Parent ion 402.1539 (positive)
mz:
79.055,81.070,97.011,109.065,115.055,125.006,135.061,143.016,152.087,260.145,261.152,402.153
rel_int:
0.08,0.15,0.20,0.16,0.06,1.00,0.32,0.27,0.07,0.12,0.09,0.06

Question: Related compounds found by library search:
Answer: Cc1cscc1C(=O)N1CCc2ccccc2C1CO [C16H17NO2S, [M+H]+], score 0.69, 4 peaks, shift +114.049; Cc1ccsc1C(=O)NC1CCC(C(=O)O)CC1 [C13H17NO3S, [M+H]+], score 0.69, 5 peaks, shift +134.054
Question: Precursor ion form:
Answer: [M+H]+
Question: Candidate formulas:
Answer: C22H24FNO3S (+1.3 ppm), C13H29FN5O2PS2 (-4.5 ppm), C21H27Cl2F2N (-5.6 ppm), C17H22ClF2N5O2 (+9.0 ppm); 121 CHNOPSFCl formulas within 10 ppm
Question: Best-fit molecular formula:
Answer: C22H24FNO3S
Question: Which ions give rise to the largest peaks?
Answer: 143.016 C6H7O2S+, 135.061 C9H8F+, 125.006 C6H5OS+
Question: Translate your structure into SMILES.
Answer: c1(F)cccc(C2CC2NC(=O)C2(S(=O)(=O)c3ccccc3)CCCCC2)c1
Question: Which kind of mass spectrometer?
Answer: Bruker timsTOF Pro 2
Question: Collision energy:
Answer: 20/40/60 eV combined
Question: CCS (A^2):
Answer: 195.9
